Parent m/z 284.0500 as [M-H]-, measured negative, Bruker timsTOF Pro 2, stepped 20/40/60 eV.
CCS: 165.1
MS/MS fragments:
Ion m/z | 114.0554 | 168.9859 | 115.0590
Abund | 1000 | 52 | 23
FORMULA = C13H13ClFNO3
FRAGMENTS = 168.9859 C8H3ClFO-; 114.0554 C5H8NO2-
SMILES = O=C(O)C1CCCN1C(=O)Cc1c(F)cccc1Cl
